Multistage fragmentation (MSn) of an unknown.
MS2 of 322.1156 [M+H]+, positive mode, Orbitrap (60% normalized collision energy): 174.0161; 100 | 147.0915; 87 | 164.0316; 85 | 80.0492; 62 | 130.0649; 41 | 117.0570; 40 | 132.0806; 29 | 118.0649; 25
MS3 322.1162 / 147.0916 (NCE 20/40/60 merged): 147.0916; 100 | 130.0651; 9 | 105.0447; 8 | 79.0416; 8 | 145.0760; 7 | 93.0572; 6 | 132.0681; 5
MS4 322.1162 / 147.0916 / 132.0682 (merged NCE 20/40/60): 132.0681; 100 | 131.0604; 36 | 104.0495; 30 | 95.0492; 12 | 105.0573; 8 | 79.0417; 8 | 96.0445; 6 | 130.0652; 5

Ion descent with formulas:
C16H15F3N3O+, minus C7H4F3NO gives C9H11N2+, minus CH3 gives C8H8N2+
Molecular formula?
C16H14F3N3O
Best-matching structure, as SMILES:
O=C(c1ccc(C(F)(F)F)nc1)N1CCCC1c1cccnc1
